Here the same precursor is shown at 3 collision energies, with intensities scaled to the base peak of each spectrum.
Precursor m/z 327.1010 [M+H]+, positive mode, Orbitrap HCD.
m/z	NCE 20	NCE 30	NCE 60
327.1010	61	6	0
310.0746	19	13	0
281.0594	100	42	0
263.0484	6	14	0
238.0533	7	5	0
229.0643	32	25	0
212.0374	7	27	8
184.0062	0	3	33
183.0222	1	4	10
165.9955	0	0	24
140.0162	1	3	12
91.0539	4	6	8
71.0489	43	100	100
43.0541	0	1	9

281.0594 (C12H13N2O4S+) rules the low-energy spectrum, and 71.0489 (C4H7O+) rules the high-energy one.
{"fragments": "310.0746 C14H16NO5S+; 281.0594 C12H13N2O4S+; 263.0484 C12H11N2O3S+; 229.0643 C9H13N2O3S+; 212.0374 C9H10NO3S+; 184.0062 C7H6NO3S+; 183.0222 C7H7N2O2S+; 165.9955 C7H4NO2S+", "formula": "C14H18N2O5S", "name": "ethyl 4-carbamoyl-3-methyl-5-[(tetrahydrofuran-2-ylcarbonyl)amino]thiophene-2-carboxylate", "smiles": "CCOC(=O)c1sc(NC(=O)C2CCCO2)c(C(N)=O)c1C"}
